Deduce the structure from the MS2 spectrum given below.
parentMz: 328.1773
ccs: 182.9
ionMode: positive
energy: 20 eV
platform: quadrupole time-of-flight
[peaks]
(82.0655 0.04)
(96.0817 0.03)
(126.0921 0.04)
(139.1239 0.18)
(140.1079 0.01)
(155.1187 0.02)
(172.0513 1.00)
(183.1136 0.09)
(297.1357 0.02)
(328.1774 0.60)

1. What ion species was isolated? [M+H]+
2. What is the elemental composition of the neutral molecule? C17H21N5O2
3. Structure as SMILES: CNC(=O)CC1CCN(C(=O)c2cnn(-c3cccnc3)c2)CC1
